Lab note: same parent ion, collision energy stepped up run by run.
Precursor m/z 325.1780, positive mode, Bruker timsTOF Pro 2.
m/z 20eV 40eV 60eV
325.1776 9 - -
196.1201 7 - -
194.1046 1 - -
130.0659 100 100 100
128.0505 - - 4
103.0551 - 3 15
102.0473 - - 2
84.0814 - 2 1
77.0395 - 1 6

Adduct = [M+H]+
Fragments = 130.0659 C9H8N+
Formula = C17H20N6O
Smiles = NC(=O)c1ncn(C2CCCN(Cc3cccc4cc[nH]c34)C2)n1
